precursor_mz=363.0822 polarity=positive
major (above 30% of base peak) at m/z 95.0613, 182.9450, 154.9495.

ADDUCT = [M+H]+
FORMULA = C16H19BrN4O
PRECURSOR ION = C16H20BrN4O+
GROUPS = amide; tertiary amine; benzene ring; piperazine; pyrazole; aryl bromide
SMILES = C1CN(C(=O)c2ccc(Br)cc2)CCN1Cc1c[nH]nc1C
INSTRUMENT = Bruker timsTOF Pro 2
COLLISION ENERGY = 60 eV
CCS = 186.0
